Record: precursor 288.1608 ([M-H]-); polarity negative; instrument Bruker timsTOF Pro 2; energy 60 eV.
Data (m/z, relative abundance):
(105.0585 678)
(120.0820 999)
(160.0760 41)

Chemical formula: C17H23NO3
Major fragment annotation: 160.0760 C10H10NO-, 120.0820 C8H10N-, 105.0585 C7H7N-
Assign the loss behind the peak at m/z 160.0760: C7H12O2
Ring/double-bond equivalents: 7
Give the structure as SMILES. O=C(CC1(C(=O)O)CCCCC1)Nc1cccc(CC)c1
Name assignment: 1-{[(3-ethylphenyl)carbamoyl]methyl}cyclohexane-1-carboxylic acid
